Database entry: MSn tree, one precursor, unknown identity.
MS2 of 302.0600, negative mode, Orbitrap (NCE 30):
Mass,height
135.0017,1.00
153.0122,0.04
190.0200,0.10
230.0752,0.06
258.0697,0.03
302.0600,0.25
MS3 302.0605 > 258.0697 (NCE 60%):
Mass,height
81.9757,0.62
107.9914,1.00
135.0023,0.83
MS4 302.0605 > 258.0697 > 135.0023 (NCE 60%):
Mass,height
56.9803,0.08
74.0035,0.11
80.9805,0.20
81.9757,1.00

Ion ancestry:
C14H12N3O3S- -(CO2)-> C13H12N3OS- -(C7H9NO)-> C6H3N2S-
Adduct: [M-H]-
Predicted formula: C14H13N3O3S
Assigned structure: n1cnc2ccsc2c1C(=O)N1C2CCC1C(C(=O)O)C2
